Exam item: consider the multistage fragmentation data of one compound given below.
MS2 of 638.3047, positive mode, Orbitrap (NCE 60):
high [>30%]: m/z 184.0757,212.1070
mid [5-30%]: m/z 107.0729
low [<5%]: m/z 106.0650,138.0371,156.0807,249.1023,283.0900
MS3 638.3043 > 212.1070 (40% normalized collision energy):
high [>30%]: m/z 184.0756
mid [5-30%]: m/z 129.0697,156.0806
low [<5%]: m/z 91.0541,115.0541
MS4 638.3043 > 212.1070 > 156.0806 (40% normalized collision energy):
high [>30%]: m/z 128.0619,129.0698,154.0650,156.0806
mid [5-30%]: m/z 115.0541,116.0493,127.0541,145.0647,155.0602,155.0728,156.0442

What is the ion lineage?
C38H44N3O4S+ -(C24H30N2O3S)-> C14H14NO+ -(C3H4O)-> C11H10N+
Question: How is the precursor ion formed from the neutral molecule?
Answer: [M+H]+
Question: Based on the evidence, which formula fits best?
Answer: C38H43N3O4S
Question: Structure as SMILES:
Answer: CCOc1ccc(-c2ccc(Cn3c(CC(C)(C)C(=O)O)c(SC(C)(C)C)c4cc(OCc5ccc(C)cn5)ccc43)cc2)cn1
Question: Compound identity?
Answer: Fiboflapon
